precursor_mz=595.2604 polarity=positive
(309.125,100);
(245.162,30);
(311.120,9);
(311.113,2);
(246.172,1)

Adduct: [2M+Na]+
Formula: C13H22N2O3S
Smiles: CNC(=O)CN1C2CC3CCC2(CS1(=O)=O)C3(C)C
Name: 2-[(1S,5R,7R)-10,10-dimethyl-3,3-dioxo-3lambda6-thia-4-azatricyclo[5.2.1.0,1,5]decan-4-yl]-N-methylacetamide
Instrument: Bruker timsTOF Pro 2
Collision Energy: 60 eV
Ccs: 237.5
